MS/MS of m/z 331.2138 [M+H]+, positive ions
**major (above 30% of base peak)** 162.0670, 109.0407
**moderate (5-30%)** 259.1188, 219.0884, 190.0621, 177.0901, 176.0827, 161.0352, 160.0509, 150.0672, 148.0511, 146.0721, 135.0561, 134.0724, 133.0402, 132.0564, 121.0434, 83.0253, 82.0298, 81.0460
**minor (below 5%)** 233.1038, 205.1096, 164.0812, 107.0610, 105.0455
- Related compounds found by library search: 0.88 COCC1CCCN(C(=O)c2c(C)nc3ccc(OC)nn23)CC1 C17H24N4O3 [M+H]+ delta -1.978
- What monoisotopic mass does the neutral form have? 330.2056
- Deduce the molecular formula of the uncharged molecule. C18H26N4O2
- How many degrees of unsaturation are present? 8
- Proposed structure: COc1ccc2nc(C)c(C(=O)N3CCC(CC(C)(C)C)C3)n2n1
- Instrument: Bruker timsTOF Pro 2
- CE: 60 eV
- CCS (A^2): 185.8
